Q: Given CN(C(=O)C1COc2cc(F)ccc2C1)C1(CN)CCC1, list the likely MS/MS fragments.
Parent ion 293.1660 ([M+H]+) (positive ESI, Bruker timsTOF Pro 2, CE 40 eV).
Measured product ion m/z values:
Major, > 30 %	84.082 / 123.061 / 151.056
Moderate, 5–30 %	98.098 / 103.055
Minor, ≤ 5 %	77.040
CCS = 166.5
